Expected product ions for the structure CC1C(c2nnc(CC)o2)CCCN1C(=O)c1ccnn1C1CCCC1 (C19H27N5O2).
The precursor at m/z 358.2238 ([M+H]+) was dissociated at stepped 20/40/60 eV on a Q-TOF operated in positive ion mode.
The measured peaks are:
      m/e        RA Annotation
   95.025        67  C4H3N2O+
  140.119         5  C7H14N3+
  151.087         2 C8H11N2O+
  153.103        73 C8H13N2O+
  163.087        12 C9H11N2O+
  179.118        58 C10H15N2O+
  196.145        67 C10H18N3O+
  247.120         3
  290.162       100 C14H20N5O2+
  358.225        39 C19H28N5O2+
